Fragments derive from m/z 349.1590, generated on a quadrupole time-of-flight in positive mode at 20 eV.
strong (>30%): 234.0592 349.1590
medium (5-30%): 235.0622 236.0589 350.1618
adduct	[M+H]+
neutral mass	348.1508
formula	C18H24N2O3S
fragments	234.0592 C12H12NO2S+
smiles	COc1ccc(-c2nc(CN3CC(C)OCC3C)cs2)c(OC)c1
name	4-{[2-(2,4-dimethoxyphenyl)-1,3-thiazol-4-yl]methyl}-2,5-dimethylmorpholine
